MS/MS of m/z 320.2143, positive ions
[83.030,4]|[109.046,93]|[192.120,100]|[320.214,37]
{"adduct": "[M+H]+", "candidate_formulas": "C18H26FN3O (+3.2 ppm), C8H24F3N9O (+4.5 ppm), C15H30FN3OS (-7.3 ppm), C13H29N5O2S (+8.9 ppm); 14 CHNOPSFCl formulas within 10 ppm", "formula": "C18H26FN3O", "smiles": "NCC1CCN(C(=O)C2CCCCN2Cc2ccc(F)cc2)C1", "instrument": "Bruker timsTOF Pro 2", "collision_energy": "stepped 20/40/60 eV"}
